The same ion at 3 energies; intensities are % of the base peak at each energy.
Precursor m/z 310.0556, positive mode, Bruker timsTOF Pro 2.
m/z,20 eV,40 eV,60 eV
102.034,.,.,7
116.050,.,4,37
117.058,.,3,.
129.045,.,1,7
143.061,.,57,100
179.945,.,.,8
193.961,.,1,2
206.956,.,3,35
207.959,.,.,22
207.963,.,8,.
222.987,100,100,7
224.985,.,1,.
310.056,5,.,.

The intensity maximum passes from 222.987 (C9H8BrN2+) at low energy to 143.061 (C9H7N2+) at high energy.
Question: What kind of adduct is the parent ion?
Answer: [M+H]+
Question: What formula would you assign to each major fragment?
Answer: 222.987 C9H8BrN2+; 206.956 C8H4BrN2+; 143.061 C9H7N2+; 116.050 C8H6N+
Question: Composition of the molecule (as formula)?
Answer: C13H16BrN3O
Question: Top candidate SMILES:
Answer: CC(C)NC(=O)CN(C)c1ccc(C#N)cc1Br
